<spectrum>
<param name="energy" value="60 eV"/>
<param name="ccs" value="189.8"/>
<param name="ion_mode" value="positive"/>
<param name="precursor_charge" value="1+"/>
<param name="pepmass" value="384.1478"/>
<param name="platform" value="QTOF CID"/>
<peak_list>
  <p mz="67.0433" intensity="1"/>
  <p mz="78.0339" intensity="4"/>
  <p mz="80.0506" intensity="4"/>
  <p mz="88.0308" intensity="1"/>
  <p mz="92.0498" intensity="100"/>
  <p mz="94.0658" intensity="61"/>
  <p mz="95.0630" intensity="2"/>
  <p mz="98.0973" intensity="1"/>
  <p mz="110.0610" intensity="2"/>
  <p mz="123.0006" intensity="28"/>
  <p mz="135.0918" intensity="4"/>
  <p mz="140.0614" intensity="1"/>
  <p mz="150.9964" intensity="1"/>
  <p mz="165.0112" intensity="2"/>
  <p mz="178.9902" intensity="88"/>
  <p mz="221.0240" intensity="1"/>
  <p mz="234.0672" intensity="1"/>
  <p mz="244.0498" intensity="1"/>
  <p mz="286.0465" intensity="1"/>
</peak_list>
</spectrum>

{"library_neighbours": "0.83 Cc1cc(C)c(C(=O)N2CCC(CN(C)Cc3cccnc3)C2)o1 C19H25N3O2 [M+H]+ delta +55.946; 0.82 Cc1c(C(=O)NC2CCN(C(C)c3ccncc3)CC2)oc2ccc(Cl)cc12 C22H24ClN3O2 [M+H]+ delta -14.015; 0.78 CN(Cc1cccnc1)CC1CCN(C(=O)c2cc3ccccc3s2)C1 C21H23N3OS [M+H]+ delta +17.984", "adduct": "[M+H]+", "formula": "C21H22ClN3O2", "fragments": "178.9902 C9H4ClO2+; 135.0918 C8H11N2+; 123.0006 C7H4Cl+; 94.0658 C6H8N+; 92.0498 C6H6N+", "rdbe": "12", "name": "{[1-(5-chloro-1-benzofuran-2-carbonyl)pyrrolidin-3-yl]methyl}(methyl)[(pyridin-3-yl)methyl]amine", "smiles": "CN(Cc1cccnc1)CC1CCN(C(=O)c2cc3cc(Cl)ccc3o2)C1"}
